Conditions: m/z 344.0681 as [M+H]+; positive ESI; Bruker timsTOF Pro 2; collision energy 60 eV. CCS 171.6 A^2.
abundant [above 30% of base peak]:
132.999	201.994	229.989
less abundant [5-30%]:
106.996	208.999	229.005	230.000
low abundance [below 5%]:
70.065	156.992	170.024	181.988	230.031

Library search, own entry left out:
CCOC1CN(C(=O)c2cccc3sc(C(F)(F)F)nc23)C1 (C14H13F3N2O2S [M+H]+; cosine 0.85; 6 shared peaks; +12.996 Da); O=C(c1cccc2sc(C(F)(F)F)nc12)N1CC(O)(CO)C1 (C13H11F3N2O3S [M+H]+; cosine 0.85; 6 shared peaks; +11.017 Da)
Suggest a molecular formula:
C14H12F3N3O2S
Main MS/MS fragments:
229.989 C9H3F3NOS+; 229.005 C11H5N2O2S+; 201.994 C8H3F3NS+
Unsaturation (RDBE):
9
Structure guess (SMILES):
CC1C(=O)NCCN1C(=O)c1cccc2sc(C(F)(F)F)nc12
What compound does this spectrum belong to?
3-methyl-4-[2-(trifluoromethyl)-1,3-benzothiazole-4-carbonyl]piperazin-2-one
